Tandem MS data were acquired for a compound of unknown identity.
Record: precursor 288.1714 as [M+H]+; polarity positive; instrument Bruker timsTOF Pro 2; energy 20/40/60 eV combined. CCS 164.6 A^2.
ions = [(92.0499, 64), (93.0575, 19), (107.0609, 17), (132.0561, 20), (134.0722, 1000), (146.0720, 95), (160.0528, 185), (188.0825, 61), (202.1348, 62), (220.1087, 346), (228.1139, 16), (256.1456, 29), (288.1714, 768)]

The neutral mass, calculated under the [M+H]+ assumption, is 288.1714 - 1.0073 = 287.1641 Da.
Neutral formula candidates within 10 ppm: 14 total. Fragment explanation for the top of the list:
C13H22FN3O3 -1.4 ppm, 99%
C16H21N3O2 +2.6 ppm, 100%
C14H26NO3P -3.2 ppm, 100%
C15H26ClNO2 -3.8 ppm, 97%
Result: C16H21N3O2 (+2.6 ppm, RDBE 8). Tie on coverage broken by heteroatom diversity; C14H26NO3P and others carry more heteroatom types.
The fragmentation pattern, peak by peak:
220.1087 C11H14N3O2+, loss of C5H8
202.1348 C12H16N3+, loss of C4H6O2
188.0825 C10H10N3O+, loss of C6H12O
146.0720 C8H8N3+, loss of C8H14O2
134.0722 C7H8N3+, loss of C9H14O2
Conclusion: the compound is COCCC(=O)Nc1nc2ccccc2n1C1CCCC1, formula C16H21N3O2.
